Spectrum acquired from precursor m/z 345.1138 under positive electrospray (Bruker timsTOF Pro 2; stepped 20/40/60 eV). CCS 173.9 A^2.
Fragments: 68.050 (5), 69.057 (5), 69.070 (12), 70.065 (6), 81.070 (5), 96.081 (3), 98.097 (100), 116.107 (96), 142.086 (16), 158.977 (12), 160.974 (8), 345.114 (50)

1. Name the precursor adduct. [M+H]+
2. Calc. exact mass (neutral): 344.1058
3. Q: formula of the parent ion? C16H23Cl2N2O2+
4. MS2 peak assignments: 158.977 C7H5Cl2+; 142.086 C7H12NO2+; 116.107 C6H14NO+; 98.097 C6H12N+; 81.070 C6H9+; 70.065 C4H8N+; 69.070 C5H9+; 68.050 C4H6N+
5. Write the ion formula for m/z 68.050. C4H6N+
6. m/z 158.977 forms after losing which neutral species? C9H18N2O2
7. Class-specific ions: 70.065 = pyrrolinium (proline/pyrrolidine immonium)
8. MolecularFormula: C16H22Cl2N2O2
9. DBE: 6
10. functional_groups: alcohol, urea, benzene ring, pyrrolidine, aryl chloride
11. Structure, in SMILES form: CC(O)C1CCN(C(=O)NCCCc2ccc(Cl)cc2Cl)C1
12. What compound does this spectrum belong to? N-[3-(2,4-dichlorophenyl)propyl]-3-(1-hydroxyethyl)pyrrolidine-1-carboxamide
